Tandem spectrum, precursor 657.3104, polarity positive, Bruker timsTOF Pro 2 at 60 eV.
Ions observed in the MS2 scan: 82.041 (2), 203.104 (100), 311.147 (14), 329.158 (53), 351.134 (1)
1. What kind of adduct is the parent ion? [2M+H]+
2. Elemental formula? C15H19F3N4O
3. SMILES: O=C(NCc1nnc[nH]1)C12CC3CC(C1)CC(C(F)(F)F)(C3)C2
